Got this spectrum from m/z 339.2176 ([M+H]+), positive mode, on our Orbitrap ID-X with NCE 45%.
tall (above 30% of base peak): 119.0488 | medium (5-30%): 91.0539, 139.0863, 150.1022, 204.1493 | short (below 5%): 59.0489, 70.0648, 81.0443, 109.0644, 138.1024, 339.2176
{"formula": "C20H26N4O", "smiles": "Cc1ccccc1C(=O)NC1CCN(c2ccnc(C(C)C)n2)CC1", "name": "2-methyl-N-{1-[2-(propan-2-yl)pyrimidin-4-yl]piperidin-4-yl}benzamide"}
